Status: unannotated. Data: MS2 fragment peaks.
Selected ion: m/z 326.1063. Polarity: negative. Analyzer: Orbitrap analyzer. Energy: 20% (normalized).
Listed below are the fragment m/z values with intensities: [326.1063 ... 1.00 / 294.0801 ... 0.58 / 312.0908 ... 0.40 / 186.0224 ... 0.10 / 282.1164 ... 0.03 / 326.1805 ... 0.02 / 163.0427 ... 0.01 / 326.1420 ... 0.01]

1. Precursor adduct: [M-H]-
2. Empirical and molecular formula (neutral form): C15H21NO5S
3. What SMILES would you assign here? COc1cccc(S(=O)(=O)N2CCC(CCC(=O)O)CC2)c1
